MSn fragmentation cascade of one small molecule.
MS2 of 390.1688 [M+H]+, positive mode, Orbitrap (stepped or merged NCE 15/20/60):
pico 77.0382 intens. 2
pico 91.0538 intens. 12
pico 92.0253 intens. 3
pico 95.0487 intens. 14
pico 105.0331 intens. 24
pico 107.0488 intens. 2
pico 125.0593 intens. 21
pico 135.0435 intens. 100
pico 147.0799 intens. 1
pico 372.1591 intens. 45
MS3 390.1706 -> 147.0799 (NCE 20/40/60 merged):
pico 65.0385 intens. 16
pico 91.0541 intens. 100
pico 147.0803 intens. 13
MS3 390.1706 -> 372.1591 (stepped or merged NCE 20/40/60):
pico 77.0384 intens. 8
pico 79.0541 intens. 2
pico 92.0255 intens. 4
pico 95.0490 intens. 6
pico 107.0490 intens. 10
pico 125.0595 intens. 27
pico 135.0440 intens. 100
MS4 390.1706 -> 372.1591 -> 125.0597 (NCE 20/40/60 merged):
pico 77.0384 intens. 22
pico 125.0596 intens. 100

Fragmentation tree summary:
C24H24NO4+ -(C14H13NO3)-> C10H11O+
C24H24NO4+ -(H2O)-> C24H22NO3+
formula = C24H23NO4
smiles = CCC(Oc1cccc(NC(=O)c2cccc(OC)c2)c1)C(=O)c1ccccc1
